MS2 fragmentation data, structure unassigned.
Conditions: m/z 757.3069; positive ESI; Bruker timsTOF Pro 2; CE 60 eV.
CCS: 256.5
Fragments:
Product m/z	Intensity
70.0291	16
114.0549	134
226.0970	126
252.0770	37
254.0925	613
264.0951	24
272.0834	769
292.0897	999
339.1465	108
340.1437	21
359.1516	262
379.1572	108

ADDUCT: [2M+H]+
NEUTRAL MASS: 378.1503
PRECURSOR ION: C36H41F4N8O6+
FRAGMENTS: 379.1572 C18H21F2N4O3+; 359.1516 C18H20FN4O3+; 292.0897 C14H12F2N3O2+; 272.0834 C14H11FN3O2+; 254.0925 C14H12N3O2+; 252.0770 C14H10N3O2+; 226.0970 C13H12N3O+; 114.0549 C5H8NO2+
FORMULA: C18H20F2N4O3
RDBE: 10
GROUPS: amide; benzene ring; morpholine; pyrazole
SMILES: Cc1ccc(NC(=O)c2cn(C)nc2C(F)F)cc1C(=O)N1CCOCC1
